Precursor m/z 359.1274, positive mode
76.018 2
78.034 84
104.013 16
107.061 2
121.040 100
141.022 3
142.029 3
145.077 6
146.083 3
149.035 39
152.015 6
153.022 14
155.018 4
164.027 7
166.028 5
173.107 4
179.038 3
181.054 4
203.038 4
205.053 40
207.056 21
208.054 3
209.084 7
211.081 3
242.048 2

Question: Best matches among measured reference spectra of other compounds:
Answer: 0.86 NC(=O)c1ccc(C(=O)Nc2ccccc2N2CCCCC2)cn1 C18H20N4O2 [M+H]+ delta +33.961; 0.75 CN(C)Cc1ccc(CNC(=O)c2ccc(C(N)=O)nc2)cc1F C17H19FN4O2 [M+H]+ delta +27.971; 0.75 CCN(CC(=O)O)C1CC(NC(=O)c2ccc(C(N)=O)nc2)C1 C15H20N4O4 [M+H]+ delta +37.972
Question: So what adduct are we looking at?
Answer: [M+H]+
Question: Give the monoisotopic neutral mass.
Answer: 358.1197
Question: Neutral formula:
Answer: C18H19ClN4O2
Question: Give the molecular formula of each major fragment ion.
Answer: 209.084 C11H14ClN2+; 205.053 C11H10ClN2+; 164.027 C9H7ClN+; 153.022 C7H6ClN2+; 149.035 C7H5N2O2+; 121.040 C6H5N2O+; 104.013 C6H2NO+; 78.034 C5H4N+
Question: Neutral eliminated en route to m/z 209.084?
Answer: C7H6N2O2
Question: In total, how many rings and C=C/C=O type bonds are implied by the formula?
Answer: 11
Question: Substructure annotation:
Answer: amide; aniline nitrogen; benzene ring; pyridine; piperidine; aryl chloride
Question: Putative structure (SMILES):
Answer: c1cc(N2CCCCC2)c(NC(=O)c2ccc(C(N)=O)nc2)cc1Cl
Question: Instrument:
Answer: Bruker timsTOF Pro 2
Question: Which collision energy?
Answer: 60 eV
Question: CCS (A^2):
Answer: 188.3
